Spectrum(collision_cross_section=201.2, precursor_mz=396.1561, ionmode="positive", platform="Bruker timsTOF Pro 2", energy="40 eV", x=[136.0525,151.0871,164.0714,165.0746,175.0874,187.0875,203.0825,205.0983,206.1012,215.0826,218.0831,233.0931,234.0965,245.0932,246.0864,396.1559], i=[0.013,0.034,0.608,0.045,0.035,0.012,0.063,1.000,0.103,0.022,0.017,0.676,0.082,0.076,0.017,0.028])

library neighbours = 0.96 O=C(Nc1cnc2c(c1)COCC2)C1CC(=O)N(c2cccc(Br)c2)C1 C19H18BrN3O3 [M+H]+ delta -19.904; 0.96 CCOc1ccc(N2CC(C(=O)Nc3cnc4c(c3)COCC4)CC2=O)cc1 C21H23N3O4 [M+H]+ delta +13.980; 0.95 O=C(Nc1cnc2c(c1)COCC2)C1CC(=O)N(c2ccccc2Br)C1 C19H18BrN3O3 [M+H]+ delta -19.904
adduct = [M+H]+
formula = C21H21N3O5
precursor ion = C21H22N3O5+
smiles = O=C(Nc1cnc2c(c1)COCC2)C1CC(=O)N(c2ccc3c(c2)OCCO3)C1
